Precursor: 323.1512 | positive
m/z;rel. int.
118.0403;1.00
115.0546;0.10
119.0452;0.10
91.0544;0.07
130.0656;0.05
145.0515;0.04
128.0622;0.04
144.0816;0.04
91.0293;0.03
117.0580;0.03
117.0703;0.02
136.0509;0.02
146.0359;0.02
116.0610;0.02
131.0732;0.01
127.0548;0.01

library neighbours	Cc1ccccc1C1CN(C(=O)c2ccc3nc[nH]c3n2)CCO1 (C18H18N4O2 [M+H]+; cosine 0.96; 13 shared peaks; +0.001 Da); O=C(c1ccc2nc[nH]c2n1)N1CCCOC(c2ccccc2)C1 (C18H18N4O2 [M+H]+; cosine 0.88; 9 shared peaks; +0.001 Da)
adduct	[M+H]+
formula	C18H18N4O2
fragments	118.0403 C6H4N3+; 115.0546 C9H7+; 91.0544 C7H7+
name	4-{3H-imidazo[4,5-b]pyridine-5-carbonyl}-2-methyl-2-phenylmorpholine
smiles	CC1(c2ccccc2)CN(C(=O)c2ccc3nc[nH]c3n2)CCO1
instrument	Bruker timsTOF Pro 2
collision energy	60 eV
ccs	173.8
